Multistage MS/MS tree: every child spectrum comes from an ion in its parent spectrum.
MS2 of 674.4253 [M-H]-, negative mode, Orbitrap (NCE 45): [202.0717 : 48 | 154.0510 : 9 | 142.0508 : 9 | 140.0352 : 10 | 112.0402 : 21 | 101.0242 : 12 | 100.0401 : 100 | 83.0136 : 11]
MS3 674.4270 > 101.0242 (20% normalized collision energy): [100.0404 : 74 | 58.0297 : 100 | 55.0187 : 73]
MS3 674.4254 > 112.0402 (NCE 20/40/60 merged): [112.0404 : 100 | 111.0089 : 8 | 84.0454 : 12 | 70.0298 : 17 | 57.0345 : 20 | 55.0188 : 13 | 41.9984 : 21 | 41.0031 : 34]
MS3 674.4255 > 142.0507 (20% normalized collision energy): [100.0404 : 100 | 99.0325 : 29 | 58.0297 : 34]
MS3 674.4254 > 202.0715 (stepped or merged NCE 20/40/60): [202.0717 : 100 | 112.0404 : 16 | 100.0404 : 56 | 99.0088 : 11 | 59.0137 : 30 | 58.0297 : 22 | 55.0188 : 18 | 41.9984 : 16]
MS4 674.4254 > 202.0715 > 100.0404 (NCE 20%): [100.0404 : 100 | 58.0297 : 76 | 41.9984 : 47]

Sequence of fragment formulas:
C38H60NO9- -(C34H55NO6)-> C4H5O3-
C38H60NO9- -(C33H54O7)-> C5H6NO2-
C38H60NO9- -(C32H52O6)-> C6H8NO3-
C38H60NO9- -(C30H48O4)-> C8H12NO5- -(C4H6O3)-> C4H6NO2-
Question: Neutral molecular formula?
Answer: C38H61NO9
Question: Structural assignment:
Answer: CC(=O)NC1C(OC2CCC3(C)C(CCC4(C)C3CC=C3C5CC(C)(C)CCC5(C(=O)O)C(O)CC34C)C2(C)C)OC(CO)C(O)C1O
